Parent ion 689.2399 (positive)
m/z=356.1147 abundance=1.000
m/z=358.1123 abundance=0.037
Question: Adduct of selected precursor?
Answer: [2M+Na]+
Question: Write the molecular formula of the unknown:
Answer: C17H20ClN3O2
Question: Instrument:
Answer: Bruker timsTOF Pro 2
Question: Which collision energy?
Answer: 20/40/60 eV combined
Question: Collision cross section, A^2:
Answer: 269.3
